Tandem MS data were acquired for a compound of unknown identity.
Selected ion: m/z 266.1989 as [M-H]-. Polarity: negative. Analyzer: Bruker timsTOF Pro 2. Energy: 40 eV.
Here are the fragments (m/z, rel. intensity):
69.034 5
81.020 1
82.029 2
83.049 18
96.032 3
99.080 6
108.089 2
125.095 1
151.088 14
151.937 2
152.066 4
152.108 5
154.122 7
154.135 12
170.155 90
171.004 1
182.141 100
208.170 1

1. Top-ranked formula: C13H25N5O
2. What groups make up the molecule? amide
3. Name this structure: N-(2,2-dimethylpropyl)-3-methyl-N-[2-(2H-1,2,3,4-tetrazol-5-yl)ethyl]butanamide
4. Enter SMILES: C(C)(C)CC(=O)N(CCc1nn[nH]n1)CC(C)(C)C
